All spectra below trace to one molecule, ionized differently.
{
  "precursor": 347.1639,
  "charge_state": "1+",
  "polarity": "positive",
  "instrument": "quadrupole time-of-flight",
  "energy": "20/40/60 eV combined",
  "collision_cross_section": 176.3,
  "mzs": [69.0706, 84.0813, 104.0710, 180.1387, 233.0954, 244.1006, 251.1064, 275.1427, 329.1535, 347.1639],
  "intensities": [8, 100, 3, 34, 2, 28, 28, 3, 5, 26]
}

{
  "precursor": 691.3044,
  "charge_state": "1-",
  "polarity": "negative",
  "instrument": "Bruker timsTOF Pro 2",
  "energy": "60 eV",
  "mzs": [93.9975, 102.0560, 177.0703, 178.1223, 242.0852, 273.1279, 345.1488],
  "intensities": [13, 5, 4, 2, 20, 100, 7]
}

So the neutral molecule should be 346.1566 from 347.1639 as [M+H]+, 346.1558 from 691.3044 as [2M-H]-.
Which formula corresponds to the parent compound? C15H26N2O5S. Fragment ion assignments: from the [M+H]+ precursor, 251.1064 C9H19N2O4S+; 244.1006 C11H18NO3S+; 180.1387 C11H18NO+; 84.0813 C5H10N+; 69.0706 C5H9+. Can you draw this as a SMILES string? CN(CCC(=O)O)S(=O)(=O)C1CCCN(C(=O)C2CCCC2)C1.
